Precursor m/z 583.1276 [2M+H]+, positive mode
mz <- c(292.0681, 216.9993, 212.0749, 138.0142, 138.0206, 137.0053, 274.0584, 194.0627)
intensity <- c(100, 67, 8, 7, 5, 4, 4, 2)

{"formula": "C11H17NO4S2", "fragments": "292.0681 C11H18NO4S2+; 216.9993 C8H9O3S2+; 212.0749 C10H14NO2S+; 138.0142 C7H6OS+; 137.0053 C7H5OS+", "smiles": "Cc1sc(C(=O)NCC(C)O)cc1CS(C)(=O)=O", "instrument": "Bruker timsTOF Pro 2", "collision_energy": "20/40/60 eV combined", "ccs": "215.5"}
